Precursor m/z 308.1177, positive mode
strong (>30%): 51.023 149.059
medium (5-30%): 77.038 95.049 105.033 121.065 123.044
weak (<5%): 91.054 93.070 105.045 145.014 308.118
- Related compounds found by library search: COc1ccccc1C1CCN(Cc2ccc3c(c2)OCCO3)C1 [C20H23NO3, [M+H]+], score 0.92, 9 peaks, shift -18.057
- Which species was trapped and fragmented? [M+H]+
- Which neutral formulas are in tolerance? C11H11F2N9 (-0.4 ppm), C13H17N5O2S (+0.4 ppm), C10H18FN5O3S (-3.3 ppm), C10H15F6N3O (-4.9 ppm), C11H22N3O3PS (-5.0 ppm); 22 CHNOPSFCl formulas within 5 ppm
- Molecular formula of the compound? C13H17N5O2S
- What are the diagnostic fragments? 91.054 = benzyl/tropylium; 77.038 = phenyl
- SMILES: Cn1nnnc1SCCNCc1ccc2c(c1)OCCO2
- Which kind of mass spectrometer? Orbitrap ID-X, MSn scans merged into one pseudo-MS2
- Collision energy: NCE 15/20/40/60 merged
